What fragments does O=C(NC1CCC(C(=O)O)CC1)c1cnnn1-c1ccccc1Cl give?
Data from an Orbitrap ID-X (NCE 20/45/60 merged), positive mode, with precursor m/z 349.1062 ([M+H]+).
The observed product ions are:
peak 75.0227 I=2 = C6H3+, peak 81.0697 I=4 = C6H9+, peak 89.0383 I=8 = C7H5+, peak 90.0461 I=4 = C7H6+, peak 112.0072 I=17 = C6H5Cl+, peak 116.0493 I=3, peak 117.0571 I=40, peak 125.0151 I=14 = C7H6Cl+, peak 126.0103 I=2, peak 129.0100 I=9, peak 138.0104 I=13, peak 139.0056 I=10, peak 152.0262 I=4, peak 180.0324 I=100 = C8H7ClN3+, peak 223.0386 I=2, peak 349.1062 I=58 = C16H18ClN4O3+
